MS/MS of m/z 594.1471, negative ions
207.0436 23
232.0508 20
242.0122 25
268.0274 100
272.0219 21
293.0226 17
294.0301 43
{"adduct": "[M+Cl]-", "formula": "C30H27ClFN5O3", "precursor_ion": "C30H27Cl2FN5O3-", "groups": "secondary amine; aniline nitrogen; benzene ring; morpholine; pyrimidine; aryl fluoride; aryl chloride", "smiles": "CC#CC(=NOCC1COCCN1)c1ccc2ncnc(Nc3ccc(OCc4cccc(F)c4)c(Cl)c3)c2c1", "name": "Epertinib", "instrument": "Orbitrap ID-X", "collision_energy": "NCE 60"}
